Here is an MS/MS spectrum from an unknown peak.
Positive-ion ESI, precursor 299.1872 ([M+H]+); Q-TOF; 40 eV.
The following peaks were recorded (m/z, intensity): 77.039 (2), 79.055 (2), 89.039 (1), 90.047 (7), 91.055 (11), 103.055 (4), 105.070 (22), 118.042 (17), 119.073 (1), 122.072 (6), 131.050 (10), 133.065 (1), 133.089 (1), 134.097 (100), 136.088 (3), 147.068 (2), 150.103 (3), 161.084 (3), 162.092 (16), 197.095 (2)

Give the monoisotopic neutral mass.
298.1794
Formula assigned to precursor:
C17H23N4O+
Assign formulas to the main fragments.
162.092 C10H12NO+; 134.097 C9H12N+; 131.050 C9H7O+; 118.042 C6H4N3+; 91.055 C7H7+
The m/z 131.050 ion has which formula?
C9H7O+
Which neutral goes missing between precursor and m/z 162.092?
C7H11N3
Which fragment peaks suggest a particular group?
91.055 = benzyl/tropylium
What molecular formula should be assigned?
C17H22N4O
Ring/double-bond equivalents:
9
Notes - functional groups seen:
amide, aniline nitrogen, benzene ring, pyrimidine
Predicted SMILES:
CCN(Cc1ccc(C(=O)N(C)C)cc1)c1nccc(C)n1
